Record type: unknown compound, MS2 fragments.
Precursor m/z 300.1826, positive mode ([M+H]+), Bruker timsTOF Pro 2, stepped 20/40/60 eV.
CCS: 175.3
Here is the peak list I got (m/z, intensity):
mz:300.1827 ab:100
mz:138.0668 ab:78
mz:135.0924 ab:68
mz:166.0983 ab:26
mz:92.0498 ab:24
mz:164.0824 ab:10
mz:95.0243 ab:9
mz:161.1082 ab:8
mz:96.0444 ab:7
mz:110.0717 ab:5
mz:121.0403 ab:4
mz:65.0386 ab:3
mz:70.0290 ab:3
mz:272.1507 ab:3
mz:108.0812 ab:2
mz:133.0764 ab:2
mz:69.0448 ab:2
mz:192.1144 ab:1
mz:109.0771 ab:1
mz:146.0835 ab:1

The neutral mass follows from [M+H]+ as 300.1826 - 1.0073 = 299.1753 Da.
Neutral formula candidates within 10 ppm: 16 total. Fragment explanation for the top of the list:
C13H22FN5O2 -1.4 ppm, 98%
C16H21N5O +2.4 ppm, 99%
C14H26N3O2P -3.1 ppm, 98%
C16H21N5O was retained as the molecular formula: +2.4 ppm, RDBE 9, best fragment agreement.
Working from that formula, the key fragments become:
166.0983 C8H12N3O+, loss of C8H10N2
164.0824 C8H10N3O+, loss of C8H12N2
161.1082 C10H13N2+, loss of C6H9N3O
138.0668 C6H8N3O+, loss of C10H14N2
135.0924 C8H11N2+, loss of C8H11N3O
121.0403 C6H5N2O+, loss of C10H17N3
110.0717 C5H8N3+, loss of C11H14N2O
95.0243 C4H3N2O+, loss of C12H19N3
92.0498 C6H6N+, loss of C10H16N4O
Fragment-to-structure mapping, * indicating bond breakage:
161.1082 *CCN(CC*)c1cccc(C)n1
138.0668 *N(*)c1nccc(OCC)n1
121.0403 *c1nccc(OCC)n1
95.0243 *Oc1ccnc(*)n1
Compound: 4-ethoxy-2-[4-(6-methylpyridin-2-yl)piperazin-1-yl]pyrimidine. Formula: C16H21N5O. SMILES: CCOc1ccnc(N2CCN(c3cccc(C)n3)CC2)n1.
